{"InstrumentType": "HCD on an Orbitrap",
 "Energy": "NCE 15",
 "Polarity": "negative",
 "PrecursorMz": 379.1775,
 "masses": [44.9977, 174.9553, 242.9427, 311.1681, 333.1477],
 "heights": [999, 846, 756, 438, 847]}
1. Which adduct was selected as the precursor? [M+HCOO]-
2. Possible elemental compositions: C20H22N4O (-0.2 ppm), C14H27ClF4N2 (-1.8 ppm), C15H22F4N4 (+3.7 ppm); 16 CHNOPSFCl formulas within 5 ppm
3. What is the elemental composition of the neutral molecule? C20H22N4O
4. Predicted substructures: amide, benzene ring, pyridine
5. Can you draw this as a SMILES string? CCCN(C(=O)c1ccc2nncn2c1)C1CCc2ccccc2C1
